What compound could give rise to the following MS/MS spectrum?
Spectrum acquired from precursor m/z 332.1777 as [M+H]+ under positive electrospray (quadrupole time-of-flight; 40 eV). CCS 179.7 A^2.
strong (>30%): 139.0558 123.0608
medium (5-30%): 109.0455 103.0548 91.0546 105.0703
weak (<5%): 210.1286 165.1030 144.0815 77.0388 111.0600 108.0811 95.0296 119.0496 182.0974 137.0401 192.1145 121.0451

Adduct [M+H]+ -> M = 332.1777 - 1.0073 = 331.1704 Da
Mass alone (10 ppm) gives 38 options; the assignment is C18H22FN3O2, error +2.5 ppm, RDBE 9.
Here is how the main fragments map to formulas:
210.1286 C12H17FNO+, loss of C6H6N2O
139.0558 C8H8FO+, loss of C10H15N3O
123.0608 C8H8F+, loss of C10H15N3O2
109.0455 C7H6F+, loss of C11H17N3O2; fluorobenzyl
105.0703 C8H9+, loss of C10H14FN3O2
103.0548 C8H7+, loss of C10H16FN3O2
91.0546 C7H7+, loss of C11H16FN3O2; benzyl/tropylium
Here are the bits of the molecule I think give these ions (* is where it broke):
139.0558 *Cc1cc(CO)ccc1F
123.0608 *Cc1ccc(F)c(C*)c1
Spectrum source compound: Cc1nnc(C23CCCC2CN(Cc2cc(CO)ccc2F)C3)o1, C18H22FN3O2.
